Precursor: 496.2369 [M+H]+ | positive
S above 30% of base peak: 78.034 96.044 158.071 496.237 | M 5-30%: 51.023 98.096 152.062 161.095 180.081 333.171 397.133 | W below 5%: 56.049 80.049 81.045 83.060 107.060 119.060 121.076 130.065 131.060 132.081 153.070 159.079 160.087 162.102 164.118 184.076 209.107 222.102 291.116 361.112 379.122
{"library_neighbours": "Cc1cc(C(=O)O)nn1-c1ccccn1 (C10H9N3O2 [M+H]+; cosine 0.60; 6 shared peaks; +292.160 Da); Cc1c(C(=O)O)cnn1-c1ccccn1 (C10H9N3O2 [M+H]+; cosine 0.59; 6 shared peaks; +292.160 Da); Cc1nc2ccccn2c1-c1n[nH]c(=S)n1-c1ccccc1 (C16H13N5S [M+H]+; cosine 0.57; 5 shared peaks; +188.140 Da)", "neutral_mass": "495.2304", "formula": "C26H33N5O3S", "smiles": "CC1CCN(S(=O)(=O)c2ccc3c(ccn3CCC(=O)N3CCN(c4ccccn4)CC3)c2)CC1", "name": "3-{5-[(4-METHYLPIPERIDIN-1-YL)SULFONYL]-1H-INDOL-1-YL}-1-[4-(PYRIDIN-2-YL)PIPERAZIN-1-YL]PROPAN-1-ONE", "instrument": "Orbitrap ID-X, MSn scans merged into one pseudo-MS2", "collision_energy": "stepped or merged NCE 20/40/45/60"}
